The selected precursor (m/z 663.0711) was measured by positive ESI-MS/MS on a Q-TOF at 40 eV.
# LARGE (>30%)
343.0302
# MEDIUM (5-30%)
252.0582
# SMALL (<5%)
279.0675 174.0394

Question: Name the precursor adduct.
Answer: [2M+Na]+
Question: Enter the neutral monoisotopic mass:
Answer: 320.0402
Question: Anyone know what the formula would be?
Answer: C13H12N4O2S2
Question: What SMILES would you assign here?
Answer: Cn1cnnc1S(=O)(=O)Cc1csc(-c2ccccc2)n1
